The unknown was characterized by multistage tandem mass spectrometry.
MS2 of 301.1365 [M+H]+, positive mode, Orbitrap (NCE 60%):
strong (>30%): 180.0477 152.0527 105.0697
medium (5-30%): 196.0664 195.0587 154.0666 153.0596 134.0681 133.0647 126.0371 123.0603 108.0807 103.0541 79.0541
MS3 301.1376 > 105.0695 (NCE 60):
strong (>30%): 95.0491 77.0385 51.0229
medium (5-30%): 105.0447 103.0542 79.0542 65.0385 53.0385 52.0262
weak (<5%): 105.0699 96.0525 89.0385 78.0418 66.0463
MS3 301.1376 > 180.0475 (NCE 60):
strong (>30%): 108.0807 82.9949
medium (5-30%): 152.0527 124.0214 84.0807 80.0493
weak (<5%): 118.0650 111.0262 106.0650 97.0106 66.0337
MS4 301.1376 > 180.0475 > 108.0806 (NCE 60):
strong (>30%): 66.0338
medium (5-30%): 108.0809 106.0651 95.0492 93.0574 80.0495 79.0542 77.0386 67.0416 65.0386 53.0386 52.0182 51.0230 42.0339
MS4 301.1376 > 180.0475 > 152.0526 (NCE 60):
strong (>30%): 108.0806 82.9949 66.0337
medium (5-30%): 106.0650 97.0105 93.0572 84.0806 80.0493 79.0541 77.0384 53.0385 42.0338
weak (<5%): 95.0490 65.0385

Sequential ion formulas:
C17H21N2OS+ -(C9H12N2OS)-> C8H9+
C17H21N2OS+ -(C8H11N)-> C9H10NOS+ -(C2OS)-> C7H10N+
C17H21N2OS+ -(C8H11N)-> C9H10NOS+ -(CO)-> C8H10NS+
Question: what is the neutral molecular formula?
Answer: C17H20N2OS
Question: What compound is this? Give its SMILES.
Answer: Cc1ccc(CNC(=O)c2cc3c(s2)N(C)CCC3)cc1
Question: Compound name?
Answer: 7-METHYL-N-[(4-METHYLPHENYL)METHYL]-4H,5H,6H,7H-THIENO[2,3-B]PYRIDINE-2-CARBOXAMIDE
